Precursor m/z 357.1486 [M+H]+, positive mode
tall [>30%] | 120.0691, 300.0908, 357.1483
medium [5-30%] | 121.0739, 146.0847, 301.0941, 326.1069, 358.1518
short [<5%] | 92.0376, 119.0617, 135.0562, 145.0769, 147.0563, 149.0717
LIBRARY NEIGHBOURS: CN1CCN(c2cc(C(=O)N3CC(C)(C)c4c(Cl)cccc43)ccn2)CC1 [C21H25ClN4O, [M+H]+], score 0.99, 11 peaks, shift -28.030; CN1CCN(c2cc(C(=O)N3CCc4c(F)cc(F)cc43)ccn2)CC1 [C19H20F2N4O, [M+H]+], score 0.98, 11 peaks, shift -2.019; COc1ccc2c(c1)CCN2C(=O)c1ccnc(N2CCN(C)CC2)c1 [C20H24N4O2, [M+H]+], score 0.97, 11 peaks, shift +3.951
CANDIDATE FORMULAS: C19H21ClN4O (+2.6 ppm), C18H21N4O2P (+3.1 ppm), C14H21FN6O2S (-4.9 ppm), C16H24F4O2S (-5.6 ppm), C14H23F3N2O3S (+8.9 ppm); 78 CHNOPSFCl formulas within 10 ppm
FORMULA: C19H21ClN4O
FRAGMENTS: 300.0908 C16H15ClN3O+; 146.0847 C9H10N2+; 120.0691 C7H8N2+
SMILES: CN1CCN(c2cc(C(=O)N3CCc4ccc(Cl)cc43)ccn2)CC1
INSTRUMENT: Bruker timsTOF Pro 2
COLLISION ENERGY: stepped 20/40/60 eV
CCS: 186.7
